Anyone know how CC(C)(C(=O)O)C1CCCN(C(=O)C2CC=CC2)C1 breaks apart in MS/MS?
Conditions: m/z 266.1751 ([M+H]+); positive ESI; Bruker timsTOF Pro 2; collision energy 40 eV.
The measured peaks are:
strong (>30%): 67.0546 126.1284 154.1233
medium (5-30%): 65.0388 84.0810 109.1014 137.0968 152.1078 172.1336
weak (<5%): 81.0700 83.0726 95.0498 112.1122
Collision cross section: 159.0
